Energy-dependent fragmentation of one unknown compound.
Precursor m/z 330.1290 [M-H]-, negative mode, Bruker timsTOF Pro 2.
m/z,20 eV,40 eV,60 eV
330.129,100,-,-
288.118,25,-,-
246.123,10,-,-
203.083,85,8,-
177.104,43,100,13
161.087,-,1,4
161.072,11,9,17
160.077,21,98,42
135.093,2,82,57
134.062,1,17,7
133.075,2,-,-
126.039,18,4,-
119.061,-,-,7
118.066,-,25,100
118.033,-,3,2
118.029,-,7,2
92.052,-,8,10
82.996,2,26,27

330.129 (C17H20N3O2S-) is most intense at low collision energy but is overtaken by 118.066 (C8H8N-) at high collision energy.
1. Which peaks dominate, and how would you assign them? 288.118 C15H18N3OS-, 246.123 C13H16N3O2-, 203.083 C11H11N2O2-, 177.104 C10H13N2O-, 161.072 C9H9N2O-, 160.077 C10H10NO-, 135.093 C8H11N2-, 134.062 C8H8NO-
2. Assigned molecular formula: C17H21N3O2S
3. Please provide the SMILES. CC(=O)Nc1cccc(C(C)NC(=O)NC(C)c2cccs2)c1
